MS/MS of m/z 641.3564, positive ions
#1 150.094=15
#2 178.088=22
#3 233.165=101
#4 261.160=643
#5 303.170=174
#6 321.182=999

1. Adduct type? [2M+H]+
2. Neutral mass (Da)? 320.1736
3. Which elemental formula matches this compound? C17H24N2O4
4. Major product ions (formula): 321.182 C17H25N2O4+; 303.170 C17H23N2O3+; 261.160 C15H21N2O2+; 233.165 C14H21N2O+
5. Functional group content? carboxylic acid, amide, piperidine
6. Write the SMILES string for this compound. CC1(C)CCc2onc(C(=O)N3CCCCC3CC(=O)O)c2C1
7. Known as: 2-[1-(5,5-dimethyl-4,5,6,7-tetrahydro-1,2-benzoxazole-3-carbonyl)piperidin-2-yl]acetic acid
8. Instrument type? Bruker timsTOF Pro 2
9. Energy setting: stepped 20/40/60 eV
10. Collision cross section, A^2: 242.6
